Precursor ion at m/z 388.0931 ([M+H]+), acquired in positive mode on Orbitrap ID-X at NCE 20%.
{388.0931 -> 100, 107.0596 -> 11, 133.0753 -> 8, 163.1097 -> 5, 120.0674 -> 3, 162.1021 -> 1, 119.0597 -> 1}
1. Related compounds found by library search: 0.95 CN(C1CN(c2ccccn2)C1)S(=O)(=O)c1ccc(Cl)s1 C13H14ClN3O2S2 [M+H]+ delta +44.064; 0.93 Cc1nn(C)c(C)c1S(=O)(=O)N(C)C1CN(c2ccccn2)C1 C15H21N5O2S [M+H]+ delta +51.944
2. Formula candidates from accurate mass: C13H20ClF6NOS (0.0 ppm), C12H20F6NO2PS (+0.4 ppm), C16H16F3N3O3S (-1.6 ppm), C10H21ClF3N3O5S (+4.1 ppm); 82 CHNOPSFCl formulas within 5 ppm
3. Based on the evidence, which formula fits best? C16H16F3N3O3S
4. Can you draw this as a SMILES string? CN(C1CN(c2ccccn2)C1)S(=O)(=O)c1ccccc1OC(F)(F)F
